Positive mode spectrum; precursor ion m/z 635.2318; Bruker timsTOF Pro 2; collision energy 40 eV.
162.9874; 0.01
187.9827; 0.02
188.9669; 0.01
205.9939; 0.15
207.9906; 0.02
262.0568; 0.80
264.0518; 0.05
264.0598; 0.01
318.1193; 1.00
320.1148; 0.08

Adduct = [2M+H]+
Formula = C14H23NO3S2
Smiles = c1(S(C)(=O)=O)csc(C(=O)N(C(C)CC)C(C)CC)c1
Name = N,N-bis(butan-2-yl)-4-methanesulfonylthiophene-2-carboxamide
